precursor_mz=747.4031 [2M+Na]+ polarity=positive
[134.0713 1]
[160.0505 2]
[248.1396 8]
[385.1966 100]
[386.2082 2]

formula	C17H26N6O3
fragments	385.1966 C17H26N6NaO3+
smiles	n1oc(C(NC(=O)Nc2cc(C)n(C)n2)C2CCOCC2)nc1C(C)C
name	3-(1,5-dimethyl-1H-pyrazol-3-yl)-1-[(oxan-4-yl)[3-(propan-2-yl)-1,2,4-oxadiazol-5-yl]methyl]urea
instrument	Bruker timsTOF Pro 2
collision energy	40 eV
ccs	283.0
